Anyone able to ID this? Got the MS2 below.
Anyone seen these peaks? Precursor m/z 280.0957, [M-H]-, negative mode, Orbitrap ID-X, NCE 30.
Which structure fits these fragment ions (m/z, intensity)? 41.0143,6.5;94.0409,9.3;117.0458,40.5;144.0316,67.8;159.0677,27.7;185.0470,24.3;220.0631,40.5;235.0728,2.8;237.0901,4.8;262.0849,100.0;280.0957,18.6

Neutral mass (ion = [M-H]-): 280.0957 + 1.0073 = 281.1030 Da.
The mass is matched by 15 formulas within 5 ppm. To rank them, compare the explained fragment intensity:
C13H11N7O +1.7 ppm, 99%
C9H16FN3O6 +2.4 ppm, 78%
C10H20FN3OS2 -0.7 ppm, 57%
m/z 159.0677 fits C8H7N4- from C13H11N7O but has no sub-formula in C9H16FN3O6.
Result: C13H11N7O explains the most MS/MS signal at +1.7 ppm, RDBE 12.
Explained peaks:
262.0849 C13H8N7-, loss of water (H2O)
237.0901 C12H9N6-, loss of isocyanic acid (CHNO)
185.0470 C9H5N4O-, loss of C4H5N3
159.0677 C8H7N4-, loss of C5H3N3O
94.0409 C4H4N3-, loss of C9H6N4O
This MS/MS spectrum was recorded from Nc1nccnc1C(=O)Nc1ccccc1-c1ncn[nH]1, which has the formula C13H11N7O.
